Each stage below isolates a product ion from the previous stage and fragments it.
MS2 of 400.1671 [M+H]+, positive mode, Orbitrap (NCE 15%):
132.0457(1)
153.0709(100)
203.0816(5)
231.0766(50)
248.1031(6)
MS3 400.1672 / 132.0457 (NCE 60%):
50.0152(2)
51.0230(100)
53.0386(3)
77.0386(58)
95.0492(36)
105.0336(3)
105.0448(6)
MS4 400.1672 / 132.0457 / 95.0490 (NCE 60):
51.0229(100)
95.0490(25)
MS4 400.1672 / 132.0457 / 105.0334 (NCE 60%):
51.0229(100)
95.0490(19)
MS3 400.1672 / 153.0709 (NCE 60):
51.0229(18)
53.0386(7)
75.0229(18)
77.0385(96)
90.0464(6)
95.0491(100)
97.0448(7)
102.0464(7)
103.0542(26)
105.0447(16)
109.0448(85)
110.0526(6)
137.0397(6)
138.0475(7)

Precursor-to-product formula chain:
C21H23FN3O4+, minus C12H13N3O3 gives C9H10FO+
Which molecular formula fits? C21H22FN3O4
Report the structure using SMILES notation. CCn1c(=O)c2ccccc2n(CC(=O)NC(C)c2cc(F)ccc2OC)c1=O
